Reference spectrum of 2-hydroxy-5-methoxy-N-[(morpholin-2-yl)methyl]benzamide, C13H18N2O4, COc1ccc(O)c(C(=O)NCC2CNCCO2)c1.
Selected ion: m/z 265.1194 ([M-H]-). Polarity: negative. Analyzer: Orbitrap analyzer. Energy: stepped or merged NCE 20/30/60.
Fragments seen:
41.998 (4, CNO-), 108.021 (11, C6H4O2-), 109.029 (2, C6H5O2-), 121.029 (3, C7H5O2-), 147.045 (2, C9H7O2-), 151.027 (3, C7H5NO3-), 152.035 (2, C7H6NO3-), 191.058 (11, C10H9NO3-), 250.096 (100, C12H14N2O4-), 265.119 (51, C13H17N2O4-)
